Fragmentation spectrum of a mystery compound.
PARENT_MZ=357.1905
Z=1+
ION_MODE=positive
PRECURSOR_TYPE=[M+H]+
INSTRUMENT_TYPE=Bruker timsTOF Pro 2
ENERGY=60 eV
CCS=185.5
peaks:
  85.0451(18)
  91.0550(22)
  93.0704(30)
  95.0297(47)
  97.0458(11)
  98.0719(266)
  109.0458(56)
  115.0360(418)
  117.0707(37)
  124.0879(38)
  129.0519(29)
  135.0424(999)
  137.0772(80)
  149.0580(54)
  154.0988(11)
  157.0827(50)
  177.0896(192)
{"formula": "C17H23F3N4O", "groups": "amide; trifluoromethyl", "smiles": "Cc1nc(C)n(C2CN(C(=O)C3C4CCC(CC4)C3C(F)(F)F)C2)n1"}
